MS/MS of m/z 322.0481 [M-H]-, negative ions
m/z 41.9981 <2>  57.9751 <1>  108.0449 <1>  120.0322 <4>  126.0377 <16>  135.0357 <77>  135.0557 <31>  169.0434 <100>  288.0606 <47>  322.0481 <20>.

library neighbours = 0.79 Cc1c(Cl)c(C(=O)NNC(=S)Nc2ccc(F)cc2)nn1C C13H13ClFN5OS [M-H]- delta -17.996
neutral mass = 323.0562
formula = C14H14FN3OS2
smiles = c1(C)sc(NC(=S)Nc2ccc(F)cc2)c(C(N)=O)c1C
instrument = Orbitrap ID-X
collision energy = NCE 15/20/60 merged
